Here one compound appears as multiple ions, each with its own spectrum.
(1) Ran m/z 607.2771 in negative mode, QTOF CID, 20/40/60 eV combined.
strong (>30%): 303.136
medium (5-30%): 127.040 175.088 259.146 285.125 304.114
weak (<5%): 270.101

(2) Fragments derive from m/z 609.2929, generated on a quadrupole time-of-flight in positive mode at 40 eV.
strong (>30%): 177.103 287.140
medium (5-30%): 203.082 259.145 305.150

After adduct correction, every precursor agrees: 304.1422 from 607.2771 as [2M-H]-; 304.1428 from 609.2929 as [2M+H]+.
- Which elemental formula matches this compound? C16H20N2O4
- For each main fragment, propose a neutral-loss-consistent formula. from the [2M+H]+ precursor, 305.150 C16H21N2O4+; 287.140 C16H19N2O3+; 259.145 C15H19N2O2+; 203.082 C11H11N2O2+; 177.103 C10H13N2O+
- Output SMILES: CC(C)(CC(=O)Nc1cccc(N2CCCC2=O)c1)C(=O)O
